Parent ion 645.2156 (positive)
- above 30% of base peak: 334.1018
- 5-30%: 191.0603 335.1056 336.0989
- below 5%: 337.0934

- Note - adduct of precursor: [2M+Na]+
- Determine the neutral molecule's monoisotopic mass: 311.1126
- Formula: C14H21N3OS2
- Write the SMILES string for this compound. Cc1nc(C2CCCN2C(=O)NCC2CCSC2)cs1
- Can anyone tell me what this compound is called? 2-(2-methyl-1,3-thiazol-4-yl)-N-[(thiolan-3-yl)methyl]pyrrolidine-1-carboxamide
- Instrument: Bruker timsTOF Pro 2
- Energy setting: 60 eV
- Collision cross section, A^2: 245.9
